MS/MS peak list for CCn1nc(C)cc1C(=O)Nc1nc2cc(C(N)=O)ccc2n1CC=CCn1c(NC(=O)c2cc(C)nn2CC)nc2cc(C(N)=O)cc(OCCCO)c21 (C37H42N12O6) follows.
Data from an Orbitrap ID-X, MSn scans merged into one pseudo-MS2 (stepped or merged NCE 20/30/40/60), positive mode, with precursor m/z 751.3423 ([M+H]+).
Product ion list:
Dominant (30-100%): m/z 127.050; 137.071
Intermediate (5-30%): m/z 107.060; 109.040; 111.092; 135.055; 160.051; 163.087; 186.030; 212.082; 296.115; 365.173
